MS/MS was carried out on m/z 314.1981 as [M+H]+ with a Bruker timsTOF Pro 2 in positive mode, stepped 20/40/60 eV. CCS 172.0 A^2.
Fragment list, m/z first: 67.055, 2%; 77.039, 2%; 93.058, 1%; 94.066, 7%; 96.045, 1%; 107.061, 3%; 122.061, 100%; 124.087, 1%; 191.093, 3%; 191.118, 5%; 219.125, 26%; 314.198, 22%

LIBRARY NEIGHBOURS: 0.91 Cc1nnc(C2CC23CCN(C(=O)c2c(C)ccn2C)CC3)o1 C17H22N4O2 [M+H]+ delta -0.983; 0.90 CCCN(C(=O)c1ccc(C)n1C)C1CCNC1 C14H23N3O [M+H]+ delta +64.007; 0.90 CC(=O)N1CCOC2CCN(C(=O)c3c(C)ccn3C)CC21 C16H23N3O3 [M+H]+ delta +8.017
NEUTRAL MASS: 313.1903
FORMULA: C17H23N5O
PRECURSOR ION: C17H24N5O+
NAME: 1-(1,5-dimethyl-1H-pyrrole-2-carbonyl)-N-methyl-N-[(pyrimidin-2-yl)methyl]pyrrolidin-3-amine
SMILES: Cc1ccc(C(=O)N2CCC(N(C)Cc3ncccn3)C2)n1C
